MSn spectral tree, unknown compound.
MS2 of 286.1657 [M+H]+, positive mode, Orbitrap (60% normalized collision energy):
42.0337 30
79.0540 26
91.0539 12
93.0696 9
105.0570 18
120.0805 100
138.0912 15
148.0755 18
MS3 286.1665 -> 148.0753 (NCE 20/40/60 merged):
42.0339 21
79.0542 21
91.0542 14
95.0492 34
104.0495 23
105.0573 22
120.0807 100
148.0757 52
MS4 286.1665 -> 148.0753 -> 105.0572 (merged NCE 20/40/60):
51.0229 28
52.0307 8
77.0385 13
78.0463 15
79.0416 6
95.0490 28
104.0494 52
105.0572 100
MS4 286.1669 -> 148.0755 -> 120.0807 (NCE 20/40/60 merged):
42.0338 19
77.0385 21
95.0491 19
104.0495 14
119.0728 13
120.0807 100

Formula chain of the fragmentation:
C15H20N5O+ -(C6H10N4)-> C9H10NO+ -(C2H3O)-> C7H7N+
C15H20N5O+ -(C6H10N4)-> C9H10NO+ -(CO)-> C8H10N+
formula: C15H19N5O
smiles: Cc1nnc(NC(=O)c2cccc(N(C)C)c2)n1C1CC1
